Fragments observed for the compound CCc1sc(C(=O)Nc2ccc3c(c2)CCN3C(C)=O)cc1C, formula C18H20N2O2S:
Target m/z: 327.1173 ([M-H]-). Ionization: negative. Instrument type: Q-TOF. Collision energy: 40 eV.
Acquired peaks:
70.9974 3
110.0190 7
125.0430 100
159.0561 14
201.0682 4
CCS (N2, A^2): 190.8
